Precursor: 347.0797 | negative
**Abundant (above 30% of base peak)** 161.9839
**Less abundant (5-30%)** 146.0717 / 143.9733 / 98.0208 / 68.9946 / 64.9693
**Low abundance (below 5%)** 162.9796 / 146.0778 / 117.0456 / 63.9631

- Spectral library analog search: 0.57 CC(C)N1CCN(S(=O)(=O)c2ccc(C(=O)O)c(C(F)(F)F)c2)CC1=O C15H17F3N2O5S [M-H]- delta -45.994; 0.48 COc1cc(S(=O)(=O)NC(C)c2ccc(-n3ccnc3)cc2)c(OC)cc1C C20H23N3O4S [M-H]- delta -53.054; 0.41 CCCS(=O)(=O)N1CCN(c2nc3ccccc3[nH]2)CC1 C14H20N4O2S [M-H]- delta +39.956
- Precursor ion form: [M-H]-
- State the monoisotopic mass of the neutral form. 348.0868
- Empirical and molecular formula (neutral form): C13H15F3N4O2S
- Chemical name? {[(1-cyclopropyl-1H-1,3-benzodiazol-2-yl)methyl]sulfamoyl}(2,2,2-trifluoroethyl)amine
- Enter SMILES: O=S(=O)(NCc1nc2ccccc2n1C1CC1)NCC(F)(F)F
- Instrument: Bruker timsTOF Pro 2
- CE: 40 eV
- Collision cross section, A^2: 190.6
